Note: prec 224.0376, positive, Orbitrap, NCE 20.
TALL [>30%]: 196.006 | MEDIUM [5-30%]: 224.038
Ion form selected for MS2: [M+H]+
Possible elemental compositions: C10H9NO3S (0.0 ppm), C8H11F2NS2 (+1.0 ppm), C8H3F2N5O (-1.1 ppm), C5H10ClN5OS (+3.9 ppm), C10H7ClFN3 (-4.2 ppm); 6 CHNOPSFCl formulas within 5 ppm
What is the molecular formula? C10H9NO3S
Translate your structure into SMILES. CCOc1ccnc2sc(C(=O)O)cc12
Which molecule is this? 4-Ethoxythieno[2,3-b]pyridine-2-carboxylic acid
